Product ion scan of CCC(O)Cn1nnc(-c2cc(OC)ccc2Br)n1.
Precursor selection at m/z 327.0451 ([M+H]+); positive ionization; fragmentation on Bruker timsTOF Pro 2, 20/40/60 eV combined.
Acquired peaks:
|Ion m/z|RelativeIntensity|
|---:|---:|
|77.039|4.9|
|91.042|9.3|
|92.050|3.5|
|103.042|6.2|
|105.045|11.0|
|118.053|17.5|
|119.061|13.5|
|133.039|7.3|
|133.053|15.2|
|148.064|52.1|
|211.971|59.4|
|226.981|10.0|
|254.988|100.0|
|327.047|29.2|
Ion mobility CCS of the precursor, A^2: 164.1
